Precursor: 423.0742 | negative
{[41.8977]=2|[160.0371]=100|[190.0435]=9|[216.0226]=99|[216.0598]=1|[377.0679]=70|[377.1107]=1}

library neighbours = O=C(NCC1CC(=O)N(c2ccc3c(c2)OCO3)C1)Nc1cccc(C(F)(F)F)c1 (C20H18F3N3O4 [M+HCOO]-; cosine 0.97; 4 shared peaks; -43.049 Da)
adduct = [M+HCOO]-
neutral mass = 378.0762
formula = C17H13F3N4OS
fragments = 377.0679 C17H12F3N4OS-
groups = urea; benzene ring; thiophene; trifluoromethyl
smiles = O=C(NCc1nccnc1-c1ccsc1)Nc1ccc(C(F)(F)F)cc1
instrument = Orbitrap ID-X
collision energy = NCE 15%
